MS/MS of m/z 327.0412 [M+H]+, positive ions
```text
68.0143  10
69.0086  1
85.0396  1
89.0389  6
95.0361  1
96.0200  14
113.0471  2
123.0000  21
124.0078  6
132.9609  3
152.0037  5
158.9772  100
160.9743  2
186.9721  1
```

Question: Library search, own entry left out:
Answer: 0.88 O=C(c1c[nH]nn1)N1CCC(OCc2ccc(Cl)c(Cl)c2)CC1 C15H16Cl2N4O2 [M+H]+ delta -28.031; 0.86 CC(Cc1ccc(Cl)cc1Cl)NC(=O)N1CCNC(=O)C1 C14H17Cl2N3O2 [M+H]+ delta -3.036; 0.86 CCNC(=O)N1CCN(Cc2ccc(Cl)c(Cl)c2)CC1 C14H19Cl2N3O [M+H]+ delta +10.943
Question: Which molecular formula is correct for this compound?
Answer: C13H12Cl2N4O2
Question: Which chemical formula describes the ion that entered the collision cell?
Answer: C13H13Cl2N4O2+
Question: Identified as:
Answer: N-(6,7-dichloro-2,3-dihydro-1-benzofuran-3-yl)-1-ethyl-1H-1,2,3-triazole-5-carboxamide
Question: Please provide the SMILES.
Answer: c12ccc(Cl)c(Cl)c1OCC2NC(=O)c1cnnn1CC
Question: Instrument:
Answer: Bruker timsTOF Pro 2
Question: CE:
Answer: 60 eV
Question: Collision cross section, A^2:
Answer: 177.3
